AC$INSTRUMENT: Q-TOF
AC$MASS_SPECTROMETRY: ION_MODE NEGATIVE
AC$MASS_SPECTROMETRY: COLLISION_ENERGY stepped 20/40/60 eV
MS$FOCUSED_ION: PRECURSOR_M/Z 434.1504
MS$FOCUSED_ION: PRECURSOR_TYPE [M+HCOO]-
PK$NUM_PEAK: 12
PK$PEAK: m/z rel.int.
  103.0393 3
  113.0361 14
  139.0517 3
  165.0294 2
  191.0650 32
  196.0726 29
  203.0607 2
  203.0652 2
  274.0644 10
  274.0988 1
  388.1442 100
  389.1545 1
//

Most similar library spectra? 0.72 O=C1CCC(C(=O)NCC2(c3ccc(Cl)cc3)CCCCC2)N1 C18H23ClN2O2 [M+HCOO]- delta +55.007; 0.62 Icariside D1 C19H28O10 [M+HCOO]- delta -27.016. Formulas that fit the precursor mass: C18H23N5O3S (+0.1 ppm), C19H29Cl2NO3 (-0.6 ppm), C11H29ClN7O2PS (-2.0 ppm), C12H24N9O2PS (+2.7 ppm), C13H21ClFN9O2 (+8.0 ppm); 107 CHNOPSFCl formulas within 10 ppm. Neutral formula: C18H23N5O3S. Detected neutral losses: CH2O2 (formic acid from the adduct) to 388.1442. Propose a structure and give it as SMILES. CCc1nc(C)c2c(C)c(C(=O)N3CCN(CC(=O)NC)C(=O)C3)sc2n1. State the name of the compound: 2-(4-{2-ethyl-4,5-dimethylthieno[2,3-d]pyrimidine-6-carbonyl}-2-oxopiperazin-1-yl)-N-methylacetamide.
